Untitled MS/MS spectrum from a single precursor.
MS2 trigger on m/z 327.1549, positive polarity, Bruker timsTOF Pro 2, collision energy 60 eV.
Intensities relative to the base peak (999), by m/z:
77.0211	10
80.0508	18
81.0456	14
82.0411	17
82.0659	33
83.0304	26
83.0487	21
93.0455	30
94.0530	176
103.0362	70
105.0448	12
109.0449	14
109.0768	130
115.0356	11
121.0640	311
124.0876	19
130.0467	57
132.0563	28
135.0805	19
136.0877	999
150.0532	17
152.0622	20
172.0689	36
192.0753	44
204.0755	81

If [M+H]+ is correct, the neutral compound is 327.1549 - 1.0073 = 326.1476 Da.
44 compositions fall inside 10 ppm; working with C14H17F3N6 (+2.9 ppm; RDBE 8).
Explained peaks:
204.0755 C8H9F3N3+, loss of C6H9N3
192.0753 C7H9F3N3+, loss of C7H9N3
172.0689 C7H8F2N3+, loss of C7H10FN3
136.0877 C7H10N3+, loss of C7H8F3N3
109.0768 C6H9N2+, loss of C8H9F3N4
103.0362 C5H5F2+, loss of C9H13FN6
The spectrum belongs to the C14H17F3N6 compound CCc1cc(NCc2nnc3n2CCC(C(F)(F)F)C3)ncn1.
